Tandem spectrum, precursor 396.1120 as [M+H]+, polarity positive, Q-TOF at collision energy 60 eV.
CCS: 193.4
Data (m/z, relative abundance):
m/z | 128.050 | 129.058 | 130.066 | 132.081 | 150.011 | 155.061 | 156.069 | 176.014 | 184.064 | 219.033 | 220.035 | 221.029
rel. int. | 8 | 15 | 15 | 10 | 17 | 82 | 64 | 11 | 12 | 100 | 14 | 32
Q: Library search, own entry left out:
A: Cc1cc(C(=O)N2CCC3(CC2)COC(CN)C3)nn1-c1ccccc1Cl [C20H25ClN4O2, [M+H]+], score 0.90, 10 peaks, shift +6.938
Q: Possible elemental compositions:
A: C15H21F3N3O2PS (+0.8 ppm), C21H18ClN3O3 (+2.7 ppm), C21H18ClF4N (-4.2 ppm), C17H22ClF3NO2P (+4.7 ppm); 166 CHNOPSFCl formulas within 10 ppm
Q: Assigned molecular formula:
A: C21H18ClN3O3
Q: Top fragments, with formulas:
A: 219.033 C11H8ClN2O+, 156.069 C10H8N2+, 132.081 C9H10N+, 130.066 C9H8N+, 129.058 C9H7N+, 128.050 C9H6N+
Q: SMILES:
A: Cc1cc(C(=O)N2Cc3ccccc3CC2C(=O)O)nn1-c1ccccc1Cl
